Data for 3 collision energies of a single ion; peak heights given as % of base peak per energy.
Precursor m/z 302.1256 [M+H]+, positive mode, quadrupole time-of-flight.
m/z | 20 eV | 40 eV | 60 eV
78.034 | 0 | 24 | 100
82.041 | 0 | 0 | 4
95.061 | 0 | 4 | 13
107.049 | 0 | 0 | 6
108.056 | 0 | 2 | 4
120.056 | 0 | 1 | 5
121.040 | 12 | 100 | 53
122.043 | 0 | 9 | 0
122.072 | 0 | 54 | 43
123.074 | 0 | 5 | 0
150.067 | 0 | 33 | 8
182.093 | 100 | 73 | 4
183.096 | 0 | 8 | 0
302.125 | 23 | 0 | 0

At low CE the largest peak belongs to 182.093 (C8H12N3O2+); by high CE, 78.034 (C5H4N+) is largest.
FORMULA: C14H15N5O3
SMILES: COC(=O)C1CCc2nnc(C(=O)Nc3ccccn3)n2C1
